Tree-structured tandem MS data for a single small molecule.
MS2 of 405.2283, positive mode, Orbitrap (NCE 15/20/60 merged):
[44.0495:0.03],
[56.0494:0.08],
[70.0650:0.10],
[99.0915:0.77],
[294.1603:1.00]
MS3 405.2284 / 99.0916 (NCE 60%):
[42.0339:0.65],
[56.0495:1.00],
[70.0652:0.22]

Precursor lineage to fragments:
C24H29N4O2+, minus C19H18N2O2 gives C5H11N2+
{"adduct": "[M+H]+", "formula": "C24H28N4O2", "smiles": "O=C(NC1CCCC1)N1CCN(Cc2nc3cc(-c4ccccc4)ccc3o2)CC1", "name": "N-cyclopentyl-4-[(5-phenyl-1,3-benzoxazol-2-yl)methyl]piperazine-1-carboxamide"}
